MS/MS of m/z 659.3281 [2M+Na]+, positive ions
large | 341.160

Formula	C16H22N4O3
Instrument	Bruker timsTOF Pro 2
Collision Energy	40 eV
Ccs	272.9
